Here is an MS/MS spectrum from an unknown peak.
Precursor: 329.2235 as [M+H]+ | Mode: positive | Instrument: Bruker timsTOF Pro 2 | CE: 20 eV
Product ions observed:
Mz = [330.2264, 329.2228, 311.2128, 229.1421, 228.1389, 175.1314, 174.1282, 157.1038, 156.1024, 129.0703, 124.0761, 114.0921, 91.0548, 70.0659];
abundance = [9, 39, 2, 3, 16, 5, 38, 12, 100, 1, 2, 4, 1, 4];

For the [M+H]+ case the neutral comes to 329.2235 - 1.0073 = 328.2162 Da.
Formula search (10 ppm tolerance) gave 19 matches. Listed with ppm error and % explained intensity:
C17H29FN2O3 0.0 ppm, 54%
C20H28N2O2 +3.5 ppm, 84%
C17H32N2O2S -6.8 ppm, 54%
Most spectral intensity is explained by C20H28N2O2; it sits at +3.5 ppm with RDBE 8.
Here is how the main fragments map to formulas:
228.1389 C15H18NO+, loss of C5H11NO
174.1282 C12H16N+, loss of C8H13NO2
156.1024 C8H14NO2+, loss of C12H15N
114.0921 C6H12NO+, loss of C14H17NO
70.0659 C4H8N+, loss of C16H21NO2; pyrrolinium (proline/pyrrolidine immonium)
Structural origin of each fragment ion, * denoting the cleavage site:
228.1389 *CCC(=O)N1CCCC1C=Cc1ccccc1
174.1282 *N1CCCC1C=Cc1ccccc1
156.1024 *C(=O)CCNC(=O)C(C)(C)C
114.0921 *CNC(=O)C(C)(C)C
Assigned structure CC(C)(C)C(=O)NCCC(=O)N1CCCC1C=Cc1ccccc1; molecular formula C20H28N2O2.
